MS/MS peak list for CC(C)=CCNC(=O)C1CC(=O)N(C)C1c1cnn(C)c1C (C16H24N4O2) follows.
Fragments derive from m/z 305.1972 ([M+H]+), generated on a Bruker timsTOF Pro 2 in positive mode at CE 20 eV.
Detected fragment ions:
305.198 100 | 194.129 41 | 220.109 34 | 98.060 22 | 135.092 14 | 192.114 10 | 206.093 9 | 209.130 7
